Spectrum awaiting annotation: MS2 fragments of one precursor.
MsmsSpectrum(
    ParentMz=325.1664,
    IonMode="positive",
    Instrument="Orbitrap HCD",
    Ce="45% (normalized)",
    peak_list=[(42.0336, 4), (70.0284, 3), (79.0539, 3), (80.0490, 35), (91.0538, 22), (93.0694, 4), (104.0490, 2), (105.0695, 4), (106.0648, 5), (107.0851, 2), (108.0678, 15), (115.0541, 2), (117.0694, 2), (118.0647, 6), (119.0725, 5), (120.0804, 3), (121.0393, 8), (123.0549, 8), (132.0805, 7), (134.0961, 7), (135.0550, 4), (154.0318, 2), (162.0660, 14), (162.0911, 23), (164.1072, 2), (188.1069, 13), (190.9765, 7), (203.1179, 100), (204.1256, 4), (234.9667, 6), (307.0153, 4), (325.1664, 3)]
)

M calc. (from [M+H]+): 325.1664 - 1.0073 = 324.1591 Da
Candidates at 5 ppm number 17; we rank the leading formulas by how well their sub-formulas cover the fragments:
C18H20N4O2 +1.5 ppm, 94%
C15H21FN4O3 -2.0 ppm, 94%
C16H25N2O3P -3.6 ppm, 90%
C17H25ClN2O2 -4.1 ppm, 90%
Equal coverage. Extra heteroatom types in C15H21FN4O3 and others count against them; C18H20N4O2 stands (+1.5 ppm, RDBE 11).
My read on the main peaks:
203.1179 C12H15N2O+, loss of C6H6N2O
188.1069 C12H14NO+, loss of C6H7N3O
162.0911 C10H12NO+, loss of C8H9N3O
162.0660 C8H8N3O+, loss of C10H13NO
134.0961 C9H12N+, loss of C9H9N3O2
132.0805 C9H10N+, loss of C9H11N3O2
123.0549 C6H7N2O+, loss of C12H14N2O
121.0393 C6H5N2O+, loss of C12H16N2O
80.0490 C5H6N+, loss of C13H15N3O2
Matched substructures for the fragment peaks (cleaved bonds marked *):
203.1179 *N=C(C)c1ccc(N2CCOCC2)cc1
162.0911 *c1ccc(N2CCOCC2)cc1
162.0660 *C(C)=NNC(=O)c1cccnc1
123.0549 *NC(=O)c1cccnc1
Structure: n1cccc(C(=O)NN=C(C)c2ccc(N3CCOCC3)cc2)c1 (C18H20N4O2).
